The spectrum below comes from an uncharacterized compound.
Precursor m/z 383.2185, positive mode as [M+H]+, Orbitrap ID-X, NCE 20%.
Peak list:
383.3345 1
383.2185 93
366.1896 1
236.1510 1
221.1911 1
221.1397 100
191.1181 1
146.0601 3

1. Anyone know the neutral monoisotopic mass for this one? 382.2117
2. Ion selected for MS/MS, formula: C20H27N6O2+
3. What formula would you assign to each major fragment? 221.1397 C11H17N4O+; 146.0601 C9H8NO+
4. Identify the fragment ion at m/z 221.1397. C11H17N4O+
5. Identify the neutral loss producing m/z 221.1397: C9H10N2O
6. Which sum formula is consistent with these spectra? C20H26N6O2
7. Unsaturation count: 11
8. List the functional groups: alcohol, methoxy, secondary amine, nitrile, benzene ring, pyrrolidine, pyrimidine
9. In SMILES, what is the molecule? COc1ccc(CNCC2CC(O)CN2c2cc(N(C)C)ncn2)cc1C#N
